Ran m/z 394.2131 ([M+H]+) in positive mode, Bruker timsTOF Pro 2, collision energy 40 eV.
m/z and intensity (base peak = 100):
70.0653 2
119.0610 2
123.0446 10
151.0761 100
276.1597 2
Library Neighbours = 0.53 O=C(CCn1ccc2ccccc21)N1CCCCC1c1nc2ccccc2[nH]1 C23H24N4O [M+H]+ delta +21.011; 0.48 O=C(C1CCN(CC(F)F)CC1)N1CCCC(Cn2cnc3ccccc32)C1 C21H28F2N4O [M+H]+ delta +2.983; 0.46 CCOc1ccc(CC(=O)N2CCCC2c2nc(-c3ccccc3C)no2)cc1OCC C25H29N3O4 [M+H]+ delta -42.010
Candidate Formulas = C23H27N3O3 (+1.5 ppm), C21H29F2N3S (+2.0 ppm), C23H30ClF2N (+5.9 ppm), C16H32N3O6P (+7.5 ppm), C15H28FN5O6 (+8.8 ppm); 61 CHNOPSFCl formulas within 10 ppm
Formula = C23H27N3O3
Diagnostic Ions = 70.0653 = pyrrolinium (proline/pyrrolidine immonium)
Smiles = CCOc1cc(CN2CCCC2c2nc3ccccc3[nH]2)ccc1OC(=O)CC
